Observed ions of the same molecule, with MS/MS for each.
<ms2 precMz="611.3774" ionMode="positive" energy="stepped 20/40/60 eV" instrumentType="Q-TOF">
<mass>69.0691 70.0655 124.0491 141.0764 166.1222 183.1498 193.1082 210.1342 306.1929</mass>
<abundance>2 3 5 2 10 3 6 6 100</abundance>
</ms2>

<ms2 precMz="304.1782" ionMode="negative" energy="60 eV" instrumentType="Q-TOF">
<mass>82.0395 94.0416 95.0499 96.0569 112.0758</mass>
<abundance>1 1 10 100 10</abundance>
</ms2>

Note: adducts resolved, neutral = 305.1851 from 611.3774 as [2M+H]+; 305.1855 from 304.1782 as [M-H]-.
Anyone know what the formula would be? C15H23N5O2
Which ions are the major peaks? from the [2M+H]+ precursor, 306.1929 C15H24N5O2+; 210.1342 C9H16N5O+; 193.1082 C9H13N4O+; 166.1222 C10H16NO+; 124.0491 C5H6N3O+
SMILES: Cc1n[nH]c(CC(=O)NC2CC(NC(=O)C3CCCC3)C2)n1
